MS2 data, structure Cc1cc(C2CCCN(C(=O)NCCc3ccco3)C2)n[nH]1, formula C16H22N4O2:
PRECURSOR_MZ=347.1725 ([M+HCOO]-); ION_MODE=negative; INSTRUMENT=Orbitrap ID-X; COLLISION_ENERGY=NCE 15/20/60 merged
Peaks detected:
#Product m/z;Abundance
44.998;100
164.119;68
301.167;45
95.061;9
